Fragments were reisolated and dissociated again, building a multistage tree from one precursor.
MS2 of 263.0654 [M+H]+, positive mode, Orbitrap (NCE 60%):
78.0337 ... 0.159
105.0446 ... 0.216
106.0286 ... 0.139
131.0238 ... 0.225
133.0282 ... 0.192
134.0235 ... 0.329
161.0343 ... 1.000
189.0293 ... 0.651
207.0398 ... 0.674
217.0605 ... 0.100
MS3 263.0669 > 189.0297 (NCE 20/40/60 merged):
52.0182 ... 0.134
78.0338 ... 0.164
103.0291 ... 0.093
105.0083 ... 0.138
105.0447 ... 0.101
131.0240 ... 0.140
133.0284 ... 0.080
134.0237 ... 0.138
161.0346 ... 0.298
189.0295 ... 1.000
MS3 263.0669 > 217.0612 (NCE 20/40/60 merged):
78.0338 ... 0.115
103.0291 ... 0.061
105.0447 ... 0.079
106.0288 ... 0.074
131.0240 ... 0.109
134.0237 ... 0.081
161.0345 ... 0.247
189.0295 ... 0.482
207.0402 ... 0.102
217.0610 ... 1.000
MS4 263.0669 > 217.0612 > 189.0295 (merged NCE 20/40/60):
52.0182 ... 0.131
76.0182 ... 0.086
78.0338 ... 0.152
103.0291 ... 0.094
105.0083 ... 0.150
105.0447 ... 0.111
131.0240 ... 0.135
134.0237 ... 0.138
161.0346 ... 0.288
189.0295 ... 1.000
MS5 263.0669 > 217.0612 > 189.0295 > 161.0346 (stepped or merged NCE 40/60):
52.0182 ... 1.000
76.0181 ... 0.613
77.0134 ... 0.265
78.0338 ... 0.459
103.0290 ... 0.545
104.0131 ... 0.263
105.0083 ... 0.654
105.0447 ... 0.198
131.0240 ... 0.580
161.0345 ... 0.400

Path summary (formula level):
C12H11N2O5+ -(C3H6O2)-> C9H5N2O3+
C12H11N2O5+ -(CH2O2)-> C11H9N2O3+ -(C2H4)-> C9H5N2O3+ -(CO)-> C8H5N2O2+
formula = C12H10N2O5
smiles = CCn1nc(C(=O)O)c(=O)c2cc3c(cc21)OCO3
name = cinoxacin
